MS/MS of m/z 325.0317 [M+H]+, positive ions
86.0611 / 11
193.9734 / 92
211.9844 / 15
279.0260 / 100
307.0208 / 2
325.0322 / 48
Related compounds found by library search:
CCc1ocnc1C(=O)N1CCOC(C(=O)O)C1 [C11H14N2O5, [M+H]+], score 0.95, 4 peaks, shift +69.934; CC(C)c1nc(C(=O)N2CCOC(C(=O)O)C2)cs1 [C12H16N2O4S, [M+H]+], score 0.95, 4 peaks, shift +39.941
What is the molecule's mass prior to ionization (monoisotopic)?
324.0238
Which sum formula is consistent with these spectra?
C13H12N2O4S2
Which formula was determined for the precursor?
C13H13N2O4S2+
Compound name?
4-[2-(thiophen-2-yl)-1,3-thiazole-4-carbonyl]morpholine-3-carboxylic acid
Structure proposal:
O=C(O)C1COCCN1C(=O)c1csc(-c2cccs2)n1
Which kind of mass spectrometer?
Bruker timsTOF Pro 2
CE:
20 eV
CCS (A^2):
169.8
